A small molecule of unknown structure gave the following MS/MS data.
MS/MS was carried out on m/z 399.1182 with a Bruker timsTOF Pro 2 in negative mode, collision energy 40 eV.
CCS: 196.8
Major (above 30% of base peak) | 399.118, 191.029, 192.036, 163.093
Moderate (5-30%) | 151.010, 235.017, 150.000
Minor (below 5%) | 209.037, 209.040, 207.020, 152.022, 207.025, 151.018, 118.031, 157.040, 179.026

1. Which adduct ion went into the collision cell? [M-H]-
2. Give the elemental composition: C21H21FN2O3S
3. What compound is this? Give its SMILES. Cc1sc2nc(COC(=O)C3(c4ccccc4F)CCCC3)[nH]c(=O)c2c1C
